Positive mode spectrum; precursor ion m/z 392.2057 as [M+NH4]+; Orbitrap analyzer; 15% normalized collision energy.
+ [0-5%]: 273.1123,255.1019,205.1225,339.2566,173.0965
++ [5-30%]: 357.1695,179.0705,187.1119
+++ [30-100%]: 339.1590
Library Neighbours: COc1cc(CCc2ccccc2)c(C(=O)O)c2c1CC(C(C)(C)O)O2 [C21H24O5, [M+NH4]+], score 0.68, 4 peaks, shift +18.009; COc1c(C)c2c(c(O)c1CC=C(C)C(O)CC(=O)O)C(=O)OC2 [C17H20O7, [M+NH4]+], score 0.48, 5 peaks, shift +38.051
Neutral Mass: 374.1729
Formula: C21H26O6
Fragments: 357.1695 C21H25O5+, 339.1590 C21H23O4+, 187.1119 C13H15O+, 179.0705 C10H11O3+
Class: Phenylpropanoids and polyketides / Stilbenes
Name: 1-[4-[2-(7-methoxy-1,3-benzodioxol-5-yl)ethyl]phenoxy]-3-methylbutane-2,3-diol
Smiles: COc1cc(CCc2ccc(OCC(O)C(C)(C)O)cc2)cc2c1OCO2
